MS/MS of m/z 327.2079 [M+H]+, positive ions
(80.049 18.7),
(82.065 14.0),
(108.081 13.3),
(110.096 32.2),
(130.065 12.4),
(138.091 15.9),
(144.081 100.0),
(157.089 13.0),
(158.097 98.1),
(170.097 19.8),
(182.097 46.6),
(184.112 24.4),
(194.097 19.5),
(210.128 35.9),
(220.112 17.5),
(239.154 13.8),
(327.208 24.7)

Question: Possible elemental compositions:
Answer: C17H27FN2O3 (+0.2 ppm), C10H27FN8OS (-1.9 ppm), C20H26N2O2 (+3.7 ppm), C10H24F2N8O2 (+4.9 ppm); 14 CHNOPSFCl formulas within 5 ppm
Question: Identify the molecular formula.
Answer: C20H26N2O2
Question: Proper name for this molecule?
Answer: (+)-Ajmaline
Question: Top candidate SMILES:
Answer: CCC1C2CC3C4N(C)c5ccccc5C45CC(C2C5O)N3C1O
Question: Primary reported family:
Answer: Apocynaceae
Question: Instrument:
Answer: Orbitrap ID-X
Question: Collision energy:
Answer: NCE 60
